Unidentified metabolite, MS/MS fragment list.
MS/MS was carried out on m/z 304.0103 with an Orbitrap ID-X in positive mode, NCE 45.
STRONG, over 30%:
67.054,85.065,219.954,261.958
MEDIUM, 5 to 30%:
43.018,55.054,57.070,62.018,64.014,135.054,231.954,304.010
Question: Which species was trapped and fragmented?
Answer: [M+H]+
Question: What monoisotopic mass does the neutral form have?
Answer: 303.0041
Question: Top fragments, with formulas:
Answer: 219.954 C5H7BrN3S+, 85.065 C5H9O+, 67.054 C5H7+
Question: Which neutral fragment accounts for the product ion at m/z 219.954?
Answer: C5H8O
Question: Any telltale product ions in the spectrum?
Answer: 57.070 = butyl cation
Question: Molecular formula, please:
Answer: C10H14BrN3OS
Question: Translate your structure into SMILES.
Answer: CSc1ncc(Br)c(NCC2CCCO2)n1
